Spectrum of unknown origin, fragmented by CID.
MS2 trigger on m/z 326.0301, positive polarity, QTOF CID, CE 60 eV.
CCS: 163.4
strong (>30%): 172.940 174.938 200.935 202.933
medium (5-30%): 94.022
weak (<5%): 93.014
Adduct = [M+H]+
Formula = C13H13BrFN3O
Smiles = O=C(NCCCn1ccnc1)c1ccc(F)cc1Br
